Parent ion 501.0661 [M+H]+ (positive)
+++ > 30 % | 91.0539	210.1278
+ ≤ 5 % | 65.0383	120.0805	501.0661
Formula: C23H21IN2O3
Top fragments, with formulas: 210.1278 C15H16N+, 120.0805 C8H10N+, 91.0539 C7H7+
Notable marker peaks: 120.0805 = phenylalanine immonium; 91.0539 = benzyl/tropylium
Tentative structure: O=C(O)c1cc(I)ccc1NC(=O)C(Cc1ccccc1)NCc1ccccc1
Instrument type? Orbitrap ID-X
CE: stepped or merged NCE 20/30/60
